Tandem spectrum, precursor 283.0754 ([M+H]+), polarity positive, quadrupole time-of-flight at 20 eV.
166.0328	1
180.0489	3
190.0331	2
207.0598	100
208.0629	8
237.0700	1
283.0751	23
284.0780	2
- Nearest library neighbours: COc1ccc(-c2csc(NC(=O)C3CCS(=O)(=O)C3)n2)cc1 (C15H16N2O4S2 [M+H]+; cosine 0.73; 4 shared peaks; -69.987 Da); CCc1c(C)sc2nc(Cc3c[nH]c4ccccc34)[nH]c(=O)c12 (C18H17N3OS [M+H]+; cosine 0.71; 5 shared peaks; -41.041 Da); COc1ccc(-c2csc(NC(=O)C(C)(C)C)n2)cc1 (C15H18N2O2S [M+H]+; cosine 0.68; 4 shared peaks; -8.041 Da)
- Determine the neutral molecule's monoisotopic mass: 282.0674
- Formulas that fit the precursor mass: C12H14N2O4S (+2.5 ppm), C10H19O5PS (-3.4 ppm), C14H12F2O4 (-7.9 ppm); 44 CHNOPSFCl formulas within 10 ppm
- Which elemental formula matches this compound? C12H14N2O4S
- Label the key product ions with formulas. 207.0598 C10H11N2OS+
- Resolved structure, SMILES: CCc1c(C)sc2[nH]c(COCC(=O)O)nc(=O)c12
